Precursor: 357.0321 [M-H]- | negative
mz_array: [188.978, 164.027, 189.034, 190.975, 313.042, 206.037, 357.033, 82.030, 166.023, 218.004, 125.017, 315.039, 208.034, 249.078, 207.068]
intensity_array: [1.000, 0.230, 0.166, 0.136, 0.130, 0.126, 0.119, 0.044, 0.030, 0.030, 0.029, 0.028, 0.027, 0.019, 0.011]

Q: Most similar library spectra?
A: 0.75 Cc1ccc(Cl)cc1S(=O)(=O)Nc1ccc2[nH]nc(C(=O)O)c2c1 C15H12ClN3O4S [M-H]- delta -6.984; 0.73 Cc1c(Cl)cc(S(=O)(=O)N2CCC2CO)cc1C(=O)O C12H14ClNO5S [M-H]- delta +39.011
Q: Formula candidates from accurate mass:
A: C14H15ClN2O5S (+1.0 ppm), C9H10ClF3N6O4 (-2.9 ppm), C12H14N4O5S2 (-3.3 ppm), C9H9F3N4O8 (+5.9 ppm), C15H13F3N2OS2 (-7.7 ppm); 164 CHNOPSFCl formulas within 10 ppm
Q: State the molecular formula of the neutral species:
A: C14H15ClN2O5S
Q: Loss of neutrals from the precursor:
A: CO2 (carbon dioxide) to 313.042
Q: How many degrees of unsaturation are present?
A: 8
Q: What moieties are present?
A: carboxylic acid, sulfonamide, benzene ring, aryl chloride
Q: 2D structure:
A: Cc1cc(CN(C)S(=O)(=O)c2cc(Cl)cc(C(=O)O)c2C)no1
Q: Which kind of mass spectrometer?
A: Bruker timsTOF Pro 2
Q: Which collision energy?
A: 20 eV
Q: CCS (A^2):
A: 172.6
